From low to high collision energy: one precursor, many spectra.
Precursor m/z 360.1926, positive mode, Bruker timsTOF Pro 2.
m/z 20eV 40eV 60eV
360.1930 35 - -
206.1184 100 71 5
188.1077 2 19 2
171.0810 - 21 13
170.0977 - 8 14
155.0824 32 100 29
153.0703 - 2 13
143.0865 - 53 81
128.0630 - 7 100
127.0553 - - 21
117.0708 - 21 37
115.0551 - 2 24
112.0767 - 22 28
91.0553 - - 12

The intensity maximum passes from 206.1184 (C12H16NO2+) at low energy to 128.0630 (C10H8+) at high energy.
Which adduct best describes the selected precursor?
[M+H]+
Main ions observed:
206.1184 C12H16NO2+, 188.1077 C12H14NO+, 171.0810 C12H11O+, 170.0977 C12H12N+, 155.0824 C7H11N2O2+, 153.0703 C12H9+, 143.0865 C11H11+, 128.0630 C10H8+
Empirical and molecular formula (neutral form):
C19H25N3O4
What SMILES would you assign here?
O=C(O)c1ccccc1C1CCN(C(=O)NCC2CCCNC2=O)CC1
Record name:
2-(1-{[(2-oxopiperidin-3-yl)methyl]carbamoyl}piperidin-4-yl)benzoic acid
